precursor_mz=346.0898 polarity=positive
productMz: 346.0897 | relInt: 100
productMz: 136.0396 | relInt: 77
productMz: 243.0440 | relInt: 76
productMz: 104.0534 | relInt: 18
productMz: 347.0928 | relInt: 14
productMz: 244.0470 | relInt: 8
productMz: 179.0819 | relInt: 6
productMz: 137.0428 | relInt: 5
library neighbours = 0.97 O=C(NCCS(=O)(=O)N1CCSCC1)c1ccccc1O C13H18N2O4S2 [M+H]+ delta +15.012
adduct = [M+H]+
formula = C13H19N3O4S2
fragments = 243.0440 C9H11N2O4S+; 179.0819 C9H11N2O2+; 136.0396 C7H6NO2+; 104.0534 C4H10NS+
smiles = S(=O)(=O)(CCNC(=O)c1ccc(OC)nc1)N1CCSCC1
instrument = Bruker timsTOF Pro 2
collision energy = 20 eV
ccs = 185.0
